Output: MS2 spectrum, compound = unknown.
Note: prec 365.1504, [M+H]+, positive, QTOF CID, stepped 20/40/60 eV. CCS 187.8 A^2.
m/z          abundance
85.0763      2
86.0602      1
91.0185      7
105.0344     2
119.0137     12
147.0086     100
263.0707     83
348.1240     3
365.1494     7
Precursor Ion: C21H21N2O4+
Fragments: 263.0707 C17H11O3+
Diagnostic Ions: 105.0344 = benzoyl
Formula: C21H20N2O4
Smiles: Cc1c(-c2ccccc2)oc2c(C(=O)NCCCC(N)=O)cccc2c1=O
